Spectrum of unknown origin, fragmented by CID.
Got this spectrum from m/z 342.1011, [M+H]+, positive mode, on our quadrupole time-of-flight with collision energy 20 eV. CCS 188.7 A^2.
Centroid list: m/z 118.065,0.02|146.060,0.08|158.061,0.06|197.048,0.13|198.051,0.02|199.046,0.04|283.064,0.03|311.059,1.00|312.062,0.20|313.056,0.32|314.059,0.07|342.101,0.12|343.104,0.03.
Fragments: 311.059 C17H12ClN2O2+; 283.064 C16H12ClN2O+; 197.048 C9H10ClN2O+; 158.061 C10H8NO+; 146.060 C9H8NO+
Formula: C18H16ClN3O2
Groups: amide; aniline nitrogen; benzene ring; aryl chloride
Smiles: CNC(=O)c1ccc(NCc2cc(-c3ccccc3)no2)cc1Cl
Name: 2-chloro-N-methyl-4-{[(3-phenyl-1,2-oxazol-5-yl)methyl]amino}benzamide
